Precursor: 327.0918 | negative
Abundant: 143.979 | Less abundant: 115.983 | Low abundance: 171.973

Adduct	[M-H]-
Candidate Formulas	C15H18ClFN2O3 (+0.2 ppm), C11H19F2N2O5P (-2.7 ppm), C9H16N10S2 (-3.1 ppm), C18H17ClN2O2 (+3.7 ppm), C8H15ClF2N8O2 (+4.9 ppm); 68 CHNOPSFCl formulas within 10 ppm
Formula	C15H18ClFN2O3
Fragments	143.979 C6H2ClFO-; 115.983 C5H2ClF-
Smiles	CCC1C(=O)N(CC)CCN1C(=O)c1cc(F)c(O)c(Cl)c1
Instrument	Bruker timsTOF Pro 2
Collision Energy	60 eV
Ccs	189.4
